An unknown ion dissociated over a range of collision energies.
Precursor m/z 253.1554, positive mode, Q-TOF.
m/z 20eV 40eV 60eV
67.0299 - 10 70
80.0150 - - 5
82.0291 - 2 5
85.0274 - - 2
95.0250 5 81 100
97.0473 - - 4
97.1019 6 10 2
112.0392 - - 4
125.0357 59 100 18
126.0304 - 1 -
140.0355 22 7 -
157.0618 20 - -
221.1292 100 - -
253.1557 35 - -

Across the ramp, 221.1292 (C12H17N2O2+) is the base peak at the low end and 95.0250 (C4H3N2O+) at the high end.
Which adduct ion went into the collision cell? [M+H]+. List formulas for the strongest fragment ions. 221.1292 C12H17N2O2+; 157.0618 C6H9N2O3+; 140.0355 C6H6NO3+; 125.0357 C5H5N2O2+; 97.1019 C7H13+; 95.0250 C4H3N2O+; 67.0299 C3H3N2+. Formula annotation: C13H20N2O3. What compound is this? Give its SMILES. C1(NC(=O)c2conc2COC)CCC(C)CC1.
